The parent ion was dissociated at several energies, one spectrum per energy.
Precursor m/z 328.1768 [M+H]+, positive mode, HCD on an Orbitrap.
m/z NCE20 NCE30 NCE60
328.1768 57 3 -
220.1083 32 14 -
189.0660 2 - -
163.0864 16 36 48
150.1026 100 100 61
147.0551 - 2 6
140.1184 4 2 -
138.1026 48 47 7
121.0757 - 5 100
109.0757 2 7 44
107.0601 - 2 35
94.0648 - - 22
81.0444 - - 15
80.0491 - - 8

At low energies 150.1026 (C8H12N3+) dominates the spectrum; 121.0757 (C7H9N2+) does so at high energies.
Which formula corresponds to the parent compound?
C17H21N5O2
Propose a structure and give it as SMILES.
CC(=O)Nc1cccc(NC(=O)CN2Cc3cn[nH]c3C(C)C2)c1
